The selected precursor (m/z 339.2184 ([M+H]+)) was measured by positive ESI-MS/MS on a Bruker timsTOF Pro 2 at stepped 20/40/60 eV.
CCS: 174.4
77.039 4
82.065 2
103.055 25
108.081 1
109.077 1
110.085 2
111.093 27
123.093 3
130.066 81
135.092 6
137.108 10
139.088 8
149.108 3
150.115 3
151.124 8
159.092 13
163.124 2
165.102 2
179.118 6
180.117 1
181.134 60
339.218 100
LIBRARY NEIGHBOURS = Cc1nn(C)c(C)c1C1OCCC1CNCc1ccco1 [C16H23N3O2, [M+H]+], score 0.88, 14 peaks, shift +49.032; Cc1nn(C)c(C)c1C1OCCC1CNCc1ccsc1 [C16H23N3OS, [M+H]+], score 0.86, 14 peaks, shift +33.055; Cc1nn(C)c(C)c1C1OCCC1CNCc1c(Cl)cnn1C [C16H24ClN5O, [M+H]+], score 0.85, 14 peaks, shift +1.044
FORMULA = C20H26N4O
GROUPS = secondary amine, nitrile, benzene ring, pyrazole
SMILES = Cc1nn(C)c(C)c1C1OCCC1CNC(C)c1ccc(C#N)cc1
